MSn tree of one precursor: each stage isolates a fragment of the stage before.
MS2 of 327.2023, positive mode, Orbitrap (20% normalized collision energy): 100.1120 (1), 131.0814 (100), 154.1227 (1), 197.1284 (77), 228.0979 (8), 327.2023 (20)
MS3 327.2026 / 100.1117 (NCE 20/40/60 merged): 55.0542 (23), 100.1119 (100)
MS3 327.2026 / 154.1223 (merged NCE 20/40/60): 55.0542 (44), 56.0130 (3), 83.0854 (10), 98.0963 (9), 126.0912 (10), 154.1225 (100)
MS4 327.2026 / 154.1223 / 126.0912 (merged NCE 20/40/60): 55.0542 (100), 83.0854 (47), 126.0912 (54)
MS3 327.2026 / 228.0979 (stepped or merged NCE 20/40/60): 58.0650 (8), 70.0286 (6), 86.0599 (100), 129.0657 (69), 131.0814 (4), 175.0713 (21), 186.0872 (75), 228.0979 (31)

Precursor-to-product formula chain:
C15H27N4O4+, minus C9H13N3O4 gives C6H14N+
C15H27N4O4+, minus C6H11N3O3 gives C9H16NO+, minus C2H4 gives C7H12NO+
C15H27N4O4+, minus C6H13N gives C9H14N3O4+
{"adduct": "[M+H]+", "formula": "C15H26N4O4", "smiles": "O=C(CCNC(=O)N1CCOC(C(N)=O)C1)N1CCCCCC1"}
